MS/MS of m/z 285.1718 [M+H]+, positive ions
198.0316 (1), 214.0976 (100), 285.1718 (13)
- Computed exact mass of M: 284.1637
- Provide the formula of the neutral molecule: C16H20N4O
- Elemental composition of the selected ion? C16H21N4O+
- Exercise: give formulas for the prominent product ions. 214.0976 C12H12N3O+
- Annotated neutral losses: C4H9N (pyrrolidine) to 214.0976
- Substructure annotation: urea; benzene ring; pyrrolidine; imidazole
- Identify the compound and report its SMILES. CC(NC(=O)N1CCCC1)c1ccc(-n2ccnc2)cc1
- Instrument: Orbitrap ID-X
- CE: NCE 30
